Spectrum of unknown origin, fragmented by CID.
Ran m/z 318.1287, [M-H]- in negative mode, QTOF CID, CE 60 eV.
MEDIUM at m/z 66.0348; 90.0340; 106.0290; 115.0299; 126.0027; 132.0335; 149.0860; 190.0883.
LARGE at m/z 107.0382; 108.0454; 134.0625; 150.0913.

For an [M-H]- ion, the uncharged species has mass 318.1287 + 1.0073 = 319.1360 Da.
Mass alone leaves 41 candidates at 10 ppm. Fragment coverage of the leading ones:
C9H21N9S2 -0.5 ppm, 98%
C16H21N3O2S +1.7 ppm, 100%
C9H18FN9OS +6.5 ppm, 100%
C11H19F2N7S -9.7 ppm, 100%
Fragment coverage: C16H21N3O2S equals C11H19F2N7S. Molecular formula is C16H21N3O2S (+1.7 ppm, RDBE 8).
Which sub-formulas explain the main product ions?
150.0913 C9H12NO-, loss of C7H8N2OS
134.0625 C8H8NO-, loss of C8H12N2OS
108.0454 C6H6NO-, loss of C10H14N2OS
107.0382 C6H5NO-, loss of C10H15N2OS
66.0348 C4H4N-, loss of C12H16N2O2S
So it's Cc1ncc(C(C)NC(=O)c2cc(O)nc(CC(C)C)c2)s1, which fits C16H21N3O2S.
